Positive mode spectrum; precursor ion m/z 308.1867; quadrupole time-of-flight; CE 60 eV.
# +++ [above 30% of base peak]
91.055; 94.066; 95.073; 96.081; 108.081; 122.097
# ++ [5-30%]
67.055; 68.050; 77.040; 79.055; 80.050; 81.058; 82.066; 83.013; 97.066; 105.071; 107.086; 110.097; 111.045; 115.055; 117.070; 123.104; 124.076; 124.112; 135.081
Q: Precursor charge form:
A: [M+H]+
Q: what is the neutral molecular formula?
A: C17H25NO4
Q: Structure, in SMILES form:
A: N1(CCOc2cccc(C)c2)CCCC(COC)(C(=O)O)C1
